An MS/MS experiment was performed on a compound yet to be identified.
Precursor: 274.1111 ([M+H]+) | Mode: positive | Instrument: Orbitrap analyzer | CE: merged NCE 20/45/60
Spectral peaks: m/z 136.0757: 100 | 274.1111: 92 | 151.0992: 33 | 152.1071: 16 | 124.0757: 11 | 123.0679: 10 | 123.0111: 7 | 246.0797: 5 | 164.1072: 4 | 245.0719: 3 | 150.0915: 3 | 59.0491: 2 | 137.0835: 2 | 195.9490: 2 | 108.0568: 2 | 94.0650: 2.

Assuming [M+H]+, what neutral mass results? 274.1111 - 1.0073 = 273.1038 Da.
formula_candidates=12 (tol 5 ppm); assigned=C12H19NO4S; error=+1.3 ppm; rdbe=4
Working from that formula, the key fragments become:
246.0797 C10H16NO4S+, loss of ethylene (C2H4)
245.0719 C10H15NO4S+, loss of C2H5
164.1072 C10H14NO+, loss of C2H6O3S
152.1071 C9H14NO+, loss of C3H6O3S
151.0992 C9H13NO+, loss of C3H7O3S
136.0757 C8H10NO+, loss of C4H10O3S
124.0757 C7H10NO+, loss of C5H10O3S
123.0679 C7H9NO+, loss of C5H11O3S
123.0111 C3H7O3S+, loss of C9H13NO
Fragmentation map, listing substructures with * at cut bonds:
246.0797 *N(CCCS(=O)(=O)O)c1cccc(OC)c1
245.0719 *N(CCCS(=O)(=O)O)c1cccc(OC)c1
164.1072 *CN(CC)c1cccc(OC)c1
152.1071 *N(CC)c1cccc(OC)c1
Output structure CCN(CCCS(=O)(=O)O)c1cccc(OC)c1, formula C12H19NO4S.
